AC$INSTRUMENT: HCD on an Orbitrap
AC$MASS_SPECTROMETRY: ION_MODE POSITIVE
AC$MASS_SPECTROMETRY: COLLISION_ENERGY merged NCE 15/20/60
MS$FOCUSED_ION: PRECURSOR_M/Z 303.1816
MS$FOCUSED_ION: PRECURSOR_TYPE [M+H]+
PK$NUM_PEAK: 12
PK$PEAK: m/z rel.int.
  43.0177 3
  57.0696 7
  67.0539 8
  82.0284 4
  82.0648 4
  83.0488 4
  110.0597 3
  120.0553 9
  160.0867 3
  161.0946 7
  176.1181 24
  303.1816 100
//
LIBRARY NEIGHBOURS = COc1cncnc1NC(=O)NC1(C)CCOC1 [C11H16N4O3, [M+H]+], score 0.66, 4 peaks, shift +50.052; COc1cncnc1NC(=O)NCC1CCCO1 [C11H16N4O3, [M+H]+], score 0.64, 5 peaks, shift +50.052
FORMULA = C16H22N4O2
FRAGMENTS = 176.1181 C10H14N3+, 120.0553 C6H6N3+, 67.0539 C5H7+
SMILES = O=C(NCC1CCCO1)c1ccc2nc(C(C)(C)C)cn2n1
